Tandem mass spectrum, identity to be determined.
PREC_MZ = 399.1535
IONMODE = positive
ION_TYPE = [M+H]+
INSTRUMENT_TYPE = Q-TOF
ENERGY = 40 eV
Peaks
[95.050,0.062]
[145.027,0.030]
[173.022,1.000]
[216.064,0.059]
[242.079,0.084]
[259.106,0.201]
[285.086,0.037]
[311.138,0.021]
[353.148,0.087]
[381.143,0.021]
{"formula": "C19H21F3N2O4", "smiles": "C1(CC(=O)N2CCN(C(=O)c3ccc(C(F)(F)F)cc3)CC2)(C(=O)O)CCC1", "name": "1-(2-oxo-2-{4-[4-(trifluoromethyl)benzoyl]piperazin-1-yl}ethyl)cyclobutane-1-carboxylic acid"}
